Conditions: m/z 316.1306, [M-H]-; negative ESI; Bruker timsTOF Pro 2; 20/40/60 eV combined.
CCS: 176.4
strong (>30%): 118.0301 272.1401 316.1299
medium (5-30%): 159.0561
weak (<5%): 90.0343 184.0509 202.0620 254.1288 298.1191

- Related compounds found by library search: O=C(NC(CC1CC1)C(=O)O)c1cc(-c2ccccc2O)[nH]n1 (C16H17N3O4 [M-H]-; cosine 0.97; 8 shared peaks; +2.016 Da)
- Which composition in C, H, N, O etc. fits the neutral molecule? C16H19N3O4
- Major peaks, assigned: 272.1401 C15H18N3O2-; 202.0620 C10H8N3O2-; 159.0561 C9H7N2O-
- Which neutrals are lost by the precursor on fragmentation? CO2 (carbon dioxide) to 272.1401
- Total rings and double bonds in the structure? 9
- SMILES: CCC(C)C(NC(=O)c1cc(-c2ccccc2O)[nH]n1)C(=O)O
